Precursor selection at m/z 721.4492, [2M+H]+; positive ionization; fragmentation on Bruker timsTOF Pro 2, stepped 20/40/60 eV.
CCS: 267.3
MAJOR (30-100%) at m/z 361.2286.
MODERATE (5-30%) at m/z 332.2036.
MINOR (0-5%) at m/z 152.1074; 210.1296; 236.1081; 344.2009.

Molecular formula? C21H29FN2O2
Major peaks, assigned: 361.2286 C21H30FN2O2+; 152.1074 C9H14NO+
Molecular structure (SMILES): COc1ccc(C2CCN(C(=O)C3CC4(CCNCC4)C3)C2C)cc1F
